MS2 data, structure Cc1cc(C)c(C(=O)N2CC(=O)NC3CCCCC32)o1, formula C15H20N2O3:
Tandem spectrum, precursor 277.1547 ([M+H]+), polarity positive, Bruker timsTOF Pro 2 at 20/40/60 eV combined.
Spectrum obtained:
strong (>30%): 123.0446
medium (5-30%): 153.1029 249.1606 277.1554
weak (<5%): 81.0703 98.0971 109.0655 110.0969 181.0979
